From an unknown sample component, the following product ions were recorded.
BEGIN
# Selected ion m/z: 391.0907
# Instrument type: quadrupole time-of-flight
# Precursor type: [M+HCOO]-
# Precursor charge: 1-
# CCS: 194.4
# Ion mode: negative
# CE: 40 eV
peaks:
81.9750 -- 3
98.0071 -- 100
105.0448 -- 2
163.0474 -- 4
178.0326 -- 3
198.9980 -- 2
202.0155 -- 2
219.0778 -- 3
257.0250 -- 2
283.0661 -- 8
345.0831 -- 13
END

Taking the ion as [M+HCOO]-, the neutral mass is 391.0907 - 44.9982 = 346.0925 Da.
formula_candidates=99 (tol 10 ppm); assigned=C16H18N4OS2; error=+0.8 ppm; rdbe=10
Product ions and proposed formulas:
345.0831 C16H17N4OS2-, loss of formic acid from the adduct (CH2O2)
163.0474 C9H9NS-, loss of C8H10N3O3S
98.0071 C4H4NS-, loss of C13H15N3O3S
Answer: N-{1-[(4-cyanothiophen-2-yl)methyl]-3-(4-methyl-1,3-thiazol-2-yl)pyrrolidin-3-yl}acetamide; C16H18N4OS2; CC(=O)NC1(c2nc(C)cs2)CCN(Cc2cc(C#N)cs2)C1
